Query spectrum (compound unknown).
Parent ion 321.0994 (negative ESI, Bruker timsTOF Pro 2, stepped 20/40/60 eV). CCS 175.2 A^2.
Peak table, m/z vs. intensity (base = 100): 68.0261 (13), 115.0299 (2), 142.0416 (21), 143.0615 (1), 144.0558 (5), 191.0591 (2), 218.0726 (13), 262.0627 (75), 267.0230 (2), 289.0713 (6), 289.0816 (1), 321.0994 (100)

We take [M-H]-, so the intact neutral weighs 321.0994 + 1.0073 = 322.1067 Da.
Candidates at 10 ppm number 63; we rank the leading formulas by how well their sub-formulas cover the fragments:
C11H15N8O2P +3.5 ppm, 99%
C10H11FN10O2 +5.1 ppm, 99%
C17H14N4O3 +0.3 ppm, 98%
Result: C17H14N4O3 (+0.3 ppm, RDBE 13). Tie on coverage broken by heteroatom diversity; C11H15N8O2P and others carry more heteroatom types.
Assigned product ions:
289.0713 C16H9N4O2-, loss of methanol (CH4O)
144.0558 C8H6N3-, loss of C9H7NO3
142.0416 C8H4N3-, loss of C9H9NO3
68.0261 C2H2N3-, loss of C15H11NO3
Each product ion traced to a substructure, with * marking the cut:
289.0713 *C(=O)c1ccccc1NC(=O)c1cccc(-n2cncn2)c1
144.0558 *c1cccc(-n2cncn2)c1
142.0416 *c1cccc(-n2cncn2)c1
68.0261 *n1cncn1
Best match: COC(=O)c1ccccc1NC(=O)c1cccc(-n2cncn2)c1 [C17H14N4O3]
